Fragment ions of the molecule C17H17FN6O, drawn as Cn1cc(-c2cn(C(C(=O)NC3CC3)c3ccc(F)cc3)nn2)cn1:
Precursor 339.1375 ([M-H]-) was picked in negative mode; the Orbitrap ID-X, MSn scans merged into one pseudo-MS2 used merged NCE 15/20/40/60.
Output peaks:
62.004 70 C4N-
63.011 201 C4HN-
65.027 54 C4H3N-
78.035 77 C5H4N-
81.046 280 C4H5N2-
89.015 999
90.022 702
95.030 94 C6H4F-
105.046 582
120.025 61 C7H3FN-
132.057 186
134.041 70 C8H5FN-
146.041 64 C9H5FN-
158.041 69 C10H5FN-
183.011 65
185.052 535
201.083 68
228.094 581
256.101 105 C13H11FN5-
